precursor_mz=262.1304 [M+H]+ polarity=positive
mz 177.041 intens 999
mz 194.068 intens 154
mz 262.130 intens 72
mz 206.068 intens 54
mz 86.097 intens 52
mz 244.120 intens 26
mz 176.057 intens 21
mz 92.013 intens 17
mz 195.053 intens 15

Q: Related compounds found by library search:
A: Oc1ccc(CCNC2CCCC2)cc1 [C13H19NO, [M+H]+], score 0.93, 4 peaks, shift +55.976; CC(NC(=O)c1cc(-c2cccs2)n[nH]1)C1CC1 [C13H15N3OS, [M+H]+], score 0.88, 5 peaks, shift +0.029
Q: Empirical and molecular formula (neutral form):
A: C12H15N5O2
Q: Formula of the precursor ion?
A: C12H16N5O2+
Q: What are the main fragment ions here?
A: 206.068 C8H8N5O2+, 194.068 C7H8N5O2+, 177.041 C7H5N4O2+, 86.097 C5H12N+
Q: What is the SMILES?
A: c1nc2c(C(=O)NC3CC3(C)C)n[nH]c2c(=O)n1C
Q: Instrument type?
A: Bruker timsTOF Pro 2
Q: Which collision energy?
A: stepped 20/40/60 eV
Q: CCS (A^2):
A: 159.1
